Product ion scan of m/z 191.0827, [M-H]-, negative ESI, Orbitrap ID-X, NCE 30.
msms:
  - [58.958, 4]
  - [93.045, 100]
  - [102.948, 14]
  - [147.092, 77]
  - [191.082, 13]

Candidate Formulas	C10H12N2O2 (+0.5 ppm), C5H13ClN6 (+5.0 ppm)
Formula	C10H12N2O2
Precursor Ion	C10H11N2O2-
Fragments	147.092 C9H11N2-; 93.045 C5H5N2-
Neutral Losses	CO2 (carbon dioxide) to 147.092
Groups	carboxylic acid; pyridine; pyrrolidine
Smiles	O=C(O)C1CCN(c2ccncc2)C1
